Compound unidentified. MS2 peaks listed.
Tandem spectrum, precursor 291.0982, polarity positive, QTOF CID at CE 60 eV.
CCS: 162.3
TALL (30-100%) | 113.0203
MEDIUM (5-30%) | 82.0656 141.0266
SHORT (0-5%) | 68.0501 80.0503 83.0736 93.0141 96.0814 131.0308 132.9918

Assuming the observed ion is [M+H]+, M is 291.0982 - 1.0073 = 290.0909 Da.
Taking C12H16F2N2O2S from the 45 candidates at 10 ppm (+3.0 ppm error, RDBE 5).
Here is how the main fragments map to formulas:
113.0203 C6H3F2+, loss of C6H14N2O2S
82.0656 C5H8N+, loss of C7H9F2NO2S
The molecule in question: {[1-(3,5-difluorobenzenesulfonyl)pyrrolidin-3-yl]methyl}(methyl)amine (C12H16F2N2O2S), SMILES CNCC1CCN(S(=O)(=O)c2cc(F)cc(F)c2)C1.
